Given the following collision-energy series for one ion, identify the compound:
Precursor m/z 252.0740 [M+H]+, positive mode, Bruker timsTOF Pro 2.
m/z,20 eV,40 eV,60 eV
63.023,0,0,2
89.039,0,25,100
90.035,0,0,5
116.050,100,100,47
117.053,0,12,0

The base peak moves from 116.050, C8H6N+, at the lowest energy to 89.039, C7H5+, at the highest.
Formula: C12H8F3N3
Smiles: c1(C(F)(F)F)ccn(Cc2ccc(C#N)cc2)n1
Name: 4-{[3-(trifluoromethyl)-1H-pyrazol-1-yl]methyl}benzonitrile
